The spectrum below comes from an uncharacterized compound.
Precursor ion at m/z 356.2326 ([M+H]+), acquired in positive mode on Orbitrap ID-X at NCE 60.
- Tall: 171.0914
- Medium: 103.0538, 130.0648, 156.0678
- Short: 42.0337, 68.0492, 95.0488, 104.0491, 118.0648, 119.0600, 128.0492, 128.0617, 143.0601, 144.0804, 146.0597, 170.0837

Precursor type [M+H]+; M(neutral) = 356.2326 - 1.0073 = 355.2253 Da.
Mass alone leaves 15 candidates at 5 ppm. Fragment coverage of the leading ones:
C16H30ClN7 +0.6 ppm, 12%
C21H29N3O2 -1.8 ppm, 100%
C12H31FN7O2P -2.2 ppm, 66%
C14H26FN9O +2.5 ppm, 34%
C14H29N9S -3.8 ppm, 28%
Formula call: C21H29N3O2 | -1.8 ppm | RDBE 9
Product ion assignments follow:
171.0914 C11H11N2+, loss of C10H19NO2
156.0678 C10H8N2+, loss of C11H22NO2
103.0538 C8H7+, loss of C13H23N3O2
68.0492 C4H6N+, loss of C17H24N2O2
Final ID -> c1ccccc1-n1cc(CNCC2CCC3(CCOCC3)C2O)c(C)n1 | C21H29N3O2
